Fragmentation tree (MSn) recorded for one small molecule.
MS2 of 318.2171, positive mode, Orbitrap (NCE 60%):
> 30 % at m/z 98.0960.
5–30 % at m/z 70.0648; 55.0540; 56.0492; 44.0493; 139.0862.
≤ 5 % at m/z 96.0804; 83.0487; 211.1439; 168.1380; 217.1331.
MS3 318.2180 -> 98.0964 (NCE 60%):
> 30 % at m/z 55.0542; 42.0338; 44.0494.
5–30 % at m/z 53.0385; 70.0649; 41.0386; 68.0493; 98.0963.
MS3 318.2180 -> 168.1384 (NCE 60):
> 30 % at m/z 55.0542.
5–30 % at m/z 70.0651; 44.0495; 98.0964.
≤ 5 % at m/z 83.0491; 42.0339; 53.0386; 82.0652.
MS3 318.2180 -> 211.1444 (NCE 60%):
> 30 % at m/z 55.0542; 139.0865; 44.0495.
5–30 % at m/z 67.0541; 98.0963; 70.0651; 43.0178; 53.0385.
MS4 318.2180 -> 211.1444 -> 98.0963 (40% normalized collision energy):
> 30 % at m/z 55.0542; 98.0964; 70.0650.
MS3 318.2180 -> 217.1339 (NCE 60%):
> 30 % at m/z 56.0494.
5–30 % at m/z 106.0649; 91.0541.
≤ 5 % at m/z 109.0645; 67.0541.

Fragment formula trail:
C18H28N3O2+ -(C12H16N2O2)-> C6H12N+
C18H28N3O2+ -(C8H10N2O)-> C10H18NO+
C18H28N3O2+ -(C7H9N)-> C11H19N2O2+ -(C5H7NO2)-> C6H12N+
C18H28N3O2+ -(C5H11NO)-> C13H17N2O+
Precursor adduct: [M+H]+
Predicted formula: C18H27N3O2
Top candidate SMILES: Cc1cccc(NC(=O)NC2CCN(CC3CCOC3)CC2)c1
